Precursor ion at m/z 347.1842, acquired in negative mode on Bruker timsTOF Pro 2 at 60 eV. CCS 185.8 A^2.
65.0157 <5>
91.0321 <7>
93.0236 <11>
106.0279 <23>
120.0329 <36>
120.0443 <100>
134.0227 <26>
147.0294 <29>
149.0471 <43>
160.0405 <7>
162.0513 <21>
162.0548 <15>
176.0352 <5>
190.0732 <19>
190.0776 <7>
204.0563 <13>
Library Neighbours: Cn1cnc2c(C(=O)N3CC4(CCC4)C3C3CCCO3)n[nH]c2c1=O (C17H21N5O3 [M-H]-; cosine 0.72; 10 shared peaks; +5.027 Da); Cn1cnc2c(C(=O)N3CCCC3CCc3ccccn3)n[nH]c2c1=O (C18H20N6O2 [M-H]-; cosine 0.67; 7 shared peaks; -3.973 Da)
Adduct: [M-H]-
Formula: C16H24N6O3
Precursor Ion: C16H23N6O3-
Smiles: CC1CN(CCN(C)C(=O)c2n[nH]c3c(=O)n(C)cnc23)CC(C)O1
